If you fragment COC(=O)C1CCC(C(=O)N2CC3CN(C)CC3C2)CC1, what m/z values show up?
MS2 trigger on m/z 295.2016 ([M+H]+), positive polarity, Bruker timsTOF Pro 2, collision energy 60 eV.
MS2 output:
m=77.039 i=7.3
m=79.055 i=33.9
m=81.070 i=100.0
m=84.081 i=3.9
m=96.081 i=2.0
CCS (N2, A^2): 183.6
